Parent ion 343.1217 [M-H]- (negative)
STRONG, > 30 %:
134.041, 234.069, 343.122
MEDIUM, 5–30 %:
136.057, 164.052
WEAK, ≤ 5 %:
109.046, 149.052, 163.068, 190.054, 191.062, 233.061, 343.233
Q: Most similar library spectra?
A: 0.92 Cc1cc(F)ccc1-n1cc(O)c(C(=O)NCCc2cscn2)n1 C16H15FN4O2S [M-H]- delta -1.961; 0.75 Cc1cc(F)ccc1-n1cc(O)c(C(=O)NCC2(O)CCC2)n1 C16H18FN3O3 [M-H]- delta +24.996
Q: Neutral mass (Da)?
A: 344.1285
Q: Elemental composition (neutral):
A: C17H17FN4O3
Q: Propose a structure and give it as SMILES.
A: Cc1cc(F)ccc1-n1cc(O)c(C(=O)NCc2c(C)noc2C)n1
Q: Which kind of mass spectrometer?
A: Bruker timsTOF Pro 2
Q: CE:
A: 20/40/60 eV combined
Q: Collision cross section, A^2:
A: 187.1
